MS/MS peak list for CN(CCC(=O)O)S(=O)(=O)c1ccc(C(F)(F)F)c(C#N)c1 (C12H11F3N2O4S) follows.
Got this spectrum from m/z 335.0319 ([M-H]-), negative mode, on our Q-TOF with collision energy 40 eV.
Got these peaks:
[68.9963,3] CF3-,
[102.0353,6] C7H4N-,
[139.0298,5],
[150.0162,5] C8H2F2N-,
[159.0365,100],
[165.9975,6],
[170.0225,73] C8H3F3N-,
[179.0427,2],
[199.0492,48],
[263.0123,7]
